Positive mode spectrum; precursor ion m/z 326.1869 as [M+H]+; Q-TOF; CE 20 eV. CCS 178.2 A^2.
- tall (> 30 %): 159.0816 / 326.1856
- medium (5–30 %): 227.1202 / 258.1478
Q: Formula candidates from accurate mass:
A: C11H25ClFN7O (+1.0 ppm), C19H23N3O2 (+1.8 ppm), C16H27ClF3N (+3.7 ppm), C11H27N5O4S (+3.8 ppm), C14H23F4N3O (+5.8 ppm); 26 CHNOPSFCl formulas within 10 ppm
Q: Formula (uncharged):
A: C19H23N3O2
Q: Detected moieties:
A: amide; methoxy; benzene ring; pyrrolidine; imidazole
Q: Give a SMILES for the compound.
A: COC1CC(c2ncc[nH]2)N(C(=O)c2cccc3c2CCCC3)C1
